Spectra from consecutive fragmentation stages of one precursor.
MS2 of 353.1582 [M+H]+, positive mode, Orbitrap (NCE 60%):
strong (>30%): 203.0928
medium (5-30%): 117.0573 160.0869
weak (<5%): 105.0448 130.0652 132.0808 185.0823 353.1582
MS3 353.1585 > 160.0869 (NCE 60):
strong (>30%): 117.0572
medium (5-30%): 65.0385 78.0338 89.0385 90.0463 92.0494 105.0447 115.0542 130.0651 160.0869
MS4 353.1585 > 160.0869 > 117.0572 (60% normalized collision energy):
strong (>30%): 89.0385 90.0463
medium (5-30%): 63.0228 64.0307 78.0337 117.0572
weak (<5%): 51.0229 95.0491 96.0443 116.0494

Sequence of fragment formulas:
C17H20F3N4O+ -(C8H10F3NO)-> C9H10N3+ -(CH3N2)-> C8H7N+
Which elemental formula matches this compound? C17H19F3N4O
Output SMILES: N(C(=O)c1cc(-c2cccnc2)nn1C)C1(C(F)(F)F)CCCCC1
